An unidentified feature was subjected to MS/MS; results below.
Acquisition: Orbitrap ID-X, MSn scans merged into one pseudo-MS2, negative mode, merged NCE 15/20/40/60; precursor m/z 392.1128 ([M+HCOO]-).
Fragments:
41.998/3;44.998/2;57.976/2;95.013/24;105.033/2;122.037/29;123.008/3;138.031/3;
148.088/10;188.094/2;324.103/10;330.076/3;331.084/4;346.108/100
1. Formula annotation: C21H17NO4
2. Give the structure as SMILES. COc1cc(OC)cc(C(=O)Nc2ccc3c(c2)oc2ccccc23)c1
